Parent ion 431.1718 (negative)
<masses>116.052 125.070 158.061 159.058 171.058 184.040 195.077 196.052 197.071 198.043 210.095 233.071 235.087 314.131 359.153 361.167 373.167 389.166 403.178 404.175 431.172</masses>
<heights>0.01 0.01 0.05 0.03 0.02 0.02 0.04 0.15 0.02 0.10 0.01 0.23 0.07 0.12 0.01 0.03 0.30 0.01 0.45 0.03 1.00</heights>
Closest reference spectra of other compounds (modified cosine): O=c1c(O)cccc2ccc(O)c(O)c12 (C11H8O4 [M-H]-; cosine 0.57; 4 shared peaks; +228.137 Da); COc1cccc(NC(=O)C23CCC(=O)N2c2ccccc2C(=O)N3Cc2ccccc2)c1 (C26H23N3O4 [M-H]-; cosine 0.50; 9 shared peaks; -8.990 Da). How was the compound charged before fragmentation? [M-H]-. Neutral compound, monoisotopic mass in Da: 432.1798. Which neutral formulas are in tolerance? C10H26F5N8O3P (+1.2 ppm), C24H24N4O4 (-1.6 ppm), C11H29ClN10O4S (+1.9 ppm), C20H30ClFN2O5 (-8.4 ppm), C15H27F3N4O7 (-9.5 ppm); 168 CHNOPSFCl formulas within 10 ppm. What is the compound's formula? C24H24N4O4. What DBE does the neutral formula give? 15. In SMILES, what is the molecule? CC(=O)N1CC(NC(=O)C23CCC(=O)N2c2ccccc2C(=O)N3Cc2ccccc2)C1. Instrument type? Bruker timsTOF Pro 2. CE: 20/40/60 eV combined. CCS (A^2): 212.0.
